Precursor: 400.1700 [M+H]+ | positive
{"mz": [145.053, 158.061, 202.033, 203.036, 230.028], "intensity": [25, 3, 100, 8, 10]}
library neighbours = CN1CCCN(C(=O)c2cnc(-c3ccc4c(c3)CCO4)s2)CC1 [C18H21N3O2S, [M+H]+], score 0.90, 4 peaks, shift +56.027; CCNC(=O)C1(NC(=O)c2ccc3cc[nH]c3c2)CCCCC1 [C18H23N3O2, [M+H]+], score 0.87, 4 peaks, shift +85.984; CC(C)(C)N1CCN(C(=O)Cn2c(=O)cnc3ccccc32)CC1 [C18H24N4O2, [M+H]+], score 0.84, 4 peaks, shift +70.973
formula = C21H25N3O3S
fragments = 230.028 C12H8NO2S+, 202.033 C11H8NOS+
smiles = CCNC(=O)CC1CCCCN1C(=O)c1cnc(-c2ccc3c(c2)CCO3)s1
instrument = Bruker timsTOF Pro 2
collision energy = 60 eV
ccs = 202.7
